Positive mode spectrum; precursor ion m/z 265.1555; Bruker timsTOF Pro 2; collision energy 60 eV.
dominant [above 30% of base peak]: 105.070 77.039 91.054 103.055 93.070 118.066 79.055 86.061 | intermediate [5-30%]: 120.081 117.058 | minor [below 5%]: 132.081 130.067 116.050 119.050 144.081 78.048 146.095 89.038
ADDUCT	[M+H]+
FORMULA	C14H20N2O3
SMILES	COCc1ccccc1CNC(=O)C1CNCCO1
